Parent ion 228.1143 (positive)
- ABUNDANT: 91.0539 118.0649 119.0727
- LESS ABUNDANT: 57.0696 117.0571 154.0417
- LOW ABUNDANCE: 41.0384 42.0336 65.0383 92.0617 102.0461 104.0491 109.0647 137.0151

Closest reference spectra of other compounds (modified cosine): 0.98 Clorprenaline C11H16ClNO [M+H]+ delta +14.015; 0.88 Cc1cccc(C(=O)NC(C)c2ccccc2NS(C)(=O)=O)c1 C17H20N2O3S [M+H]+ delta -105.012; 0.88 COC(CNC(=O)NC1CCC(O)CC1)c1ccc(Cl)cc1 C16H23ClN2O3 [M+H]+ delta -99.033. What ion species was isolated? [M+H]+. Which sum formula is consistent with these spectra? C12H18ClNO. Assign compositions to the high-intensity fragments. 154.0417 C8H9ClN+, 119.0727 C8H9N+, 118.0649 C8H8N+, 117.0571 C8H7N+, 91.0539 C7H7+, 57.0696 C4H9+. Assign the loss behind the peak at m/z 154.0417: C4H10O. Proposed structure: c1ccc(C(O)CNC(C)(C)C)c(Cl)c1. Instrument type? Orbitrap ID-X. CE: NCE 60.
